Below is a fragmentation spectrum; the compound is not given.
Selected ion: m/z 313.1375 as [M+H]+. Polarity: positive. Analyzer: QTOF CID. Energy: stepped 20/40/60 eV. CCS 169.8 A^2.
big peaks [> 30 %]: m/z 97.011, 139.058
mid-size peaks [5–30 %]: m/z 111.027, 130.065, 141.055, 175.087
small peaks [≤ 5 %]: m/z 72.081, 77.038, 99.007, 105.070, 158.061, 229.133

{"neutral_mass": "312.1296", "precursor_ion": "C18H21N2OS+", "fragments": "139.058 C8H11S+, 130.065 C9H8N+, 97.011 C5H5S+", "diagnostic_ions": "130.065 = indolylmethyl (quinolinium)", "formula": "C18H20N2OS", "rdbe": "10", "groups": "amide; benzene ring; indole; thiophene", "smiles": "CC(C)C(NC(=O)Cc1c[nH]c2ccccc12)c1cccs1"}
